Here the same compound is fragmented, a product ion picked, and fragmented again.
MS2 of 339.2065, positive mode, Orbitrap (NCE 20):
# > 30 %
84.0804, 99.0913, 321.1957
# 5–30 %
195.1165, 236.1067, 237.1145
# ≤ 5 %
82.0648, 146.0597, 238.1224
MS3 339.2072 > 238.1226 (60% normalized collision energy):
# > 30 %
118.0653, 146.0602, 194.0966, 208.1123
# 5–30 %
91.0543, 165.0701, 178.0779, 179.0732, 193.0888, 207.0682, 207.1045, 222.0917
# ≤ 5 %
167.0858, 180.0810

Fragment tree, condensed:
C21H27N2O2+ -(C5H11NO)-> C16H16NO+
Adduct	[M+H]+
Formula	C21H26N2O2
Smiles	Cc1cccc(C(O)(C(=O)NN2CCCCC2)c2cccc(C)c2)c1
Name	2-hydroxy-2,2-bis(3-methylphenyl)-N-(1-piperidinyl)acetamide
